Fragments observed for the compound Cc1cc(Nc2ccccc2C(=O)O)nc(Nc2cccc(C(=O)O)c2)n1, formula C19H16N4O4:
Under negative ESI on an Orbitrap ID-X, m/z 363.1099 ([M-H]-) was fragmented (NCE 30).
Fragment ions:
Abundant at m/z 275.128, 117.045.
Less abundant at m/z 319.118, 199.097.
Low abundance at m/z 345.097, 363.107, 225.077.
